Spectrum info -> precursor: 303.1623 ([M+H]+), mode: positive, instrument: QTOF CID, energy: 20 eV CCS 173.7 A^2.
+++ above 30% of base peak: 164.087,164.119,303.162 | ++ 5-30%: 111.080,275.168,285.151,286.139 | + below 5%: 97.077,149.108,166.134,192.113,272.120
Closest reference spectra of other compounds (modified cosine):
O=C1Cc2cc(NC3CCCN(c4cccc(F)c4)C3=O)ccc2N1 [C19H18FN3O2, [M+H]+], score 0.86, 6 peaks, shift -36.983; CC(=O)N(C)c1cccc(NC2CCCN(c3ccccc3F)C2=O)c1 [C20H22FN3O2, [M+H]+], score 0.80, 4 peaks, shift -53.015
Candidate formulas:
C15H26O4S (-0.5 ppm), C13H20F2N4O2 (-1.4 ppm), C16H19FN4O (+2.4 ppm), C11H19F5N4 (+6.7 ppm), C11H25F2N2O3P (-6.8 ppm); 23 CHNOPSFCl formulas within 10 ppm
Predicted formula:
C16H19FN4O
Formula, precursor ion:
C16H20FN4O+
Neutral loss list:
H2O (water) to 285.151, CO (carbon monoxide) to 275.168
Which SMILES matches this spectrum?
Cc1c(NC2CCCN(c3ccccc3F)C2=O)cnn1C
Substance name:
3-[(1,5-dimethyl-1H-pyrazol-4-yl)amino]-1-(2-fluorophenyl)piperidin-2-one
